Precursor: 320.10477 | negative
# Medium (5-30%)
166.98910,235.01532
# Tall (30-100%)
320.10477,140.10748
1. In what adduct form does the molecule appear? [M-H]-
2. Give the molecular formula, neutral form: C13H18F3N3OS
3. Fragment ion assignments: 235.01532 C8H6F3N2OS-; 166.98910 C4H2F3N2S-; 140.10748 C8H14NO-
4. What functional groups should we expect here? amide; pyrrolidine; thiazole; trifluoromethyl
5. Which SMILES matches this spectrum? CC(C)(C)NC(=O)C1CCN(c2nc(C(F)(F)F)cs2)C1
6. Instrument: Orbitrap ID-X
7. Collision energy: NCE 20
